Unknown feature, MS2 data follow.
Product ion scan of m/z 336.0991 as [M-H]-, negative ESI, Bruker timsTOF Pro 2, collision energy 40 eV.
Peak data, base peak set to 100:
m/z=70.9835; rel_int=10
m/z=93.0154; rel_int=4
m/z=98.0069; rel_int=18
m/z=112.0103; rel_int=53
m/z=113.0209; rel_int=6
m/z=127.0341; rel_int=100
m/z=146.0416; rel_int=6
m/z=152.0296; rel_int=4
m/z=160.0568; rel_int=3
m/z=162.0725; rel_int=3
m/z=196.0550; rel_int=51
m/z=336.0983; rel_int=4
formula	C16H17F2N3OS
smiles	CNc1snc(C)c1C(=O)NC1CC(c2ccc(F)cc2F)C1
name	3-methyl-5-(methylamino)-N-[(1r,3r)-3-(2,4-difluorophenyl)cyclobutyl]-1,2-thiazole-4-carboxamide
